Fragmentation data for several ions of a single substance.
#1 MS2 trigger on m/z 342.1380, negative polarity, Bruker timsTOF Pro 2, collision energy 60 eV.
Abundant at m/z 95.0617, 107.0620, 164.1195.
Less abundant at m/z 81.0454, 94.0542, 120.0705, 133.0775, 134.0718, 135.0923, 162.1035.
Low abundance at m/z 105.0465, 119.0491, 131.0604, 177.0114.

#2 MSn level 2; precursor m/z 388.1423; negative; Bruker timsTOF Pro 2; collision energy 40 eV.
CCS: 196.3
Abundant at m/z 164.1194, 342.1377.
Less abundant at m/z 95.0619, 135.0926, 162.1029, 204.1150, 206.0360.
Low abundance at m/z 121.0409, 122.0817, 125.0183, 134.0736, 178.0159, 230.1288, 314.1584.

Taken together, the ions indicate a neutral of 343.1453 from 342.1380 as [M-H]-; 343.1441 from 388.1423 as [M+HCOO]-.
{"formula": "C19H22ClN3O", "fragments": "from the [M-H]- precursor, 164.1195 C9H14N3-; 162.1035 C9H12N3-; 135.0923 C8H11N2-; 107.0620 C6H7N2-; 95.0617 C5H7N2-", "smiles": "C1(C(=O)N2CCCC(c3cc(C)[nH]n3)C2)CC1c1cccc(Cl)c1"}
